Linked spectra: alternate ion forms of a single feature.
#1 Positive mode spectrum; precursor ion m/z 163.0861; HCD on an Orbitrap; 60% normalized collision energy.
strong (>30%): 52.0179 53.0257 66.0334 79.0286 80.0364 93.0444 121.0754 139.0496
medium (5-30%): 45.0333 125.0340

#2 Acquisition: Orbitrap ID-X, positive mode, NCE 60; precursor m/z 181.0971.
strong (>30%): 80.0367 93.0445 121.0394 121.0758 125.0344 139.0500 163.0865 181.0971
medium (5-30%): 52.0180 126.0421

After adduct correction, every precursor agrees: 180.0894 from 163.0861 as [M+H-H2O]+, 180.0898 from 181.0971 as [M+H]+.
Which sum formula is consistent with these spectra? C9H12N2O2. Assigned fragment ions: from the [M+H]+ precursor, 139.0500 C6H7N2O2+; 125.0344 C5H5N2O2+; 121.0758 C7H9N2+; 121.0394 C6H5N2O+; 80.0367 C4H4N2+. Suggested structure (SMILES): CC1CCCc2nc(C(=O)O)cn21.
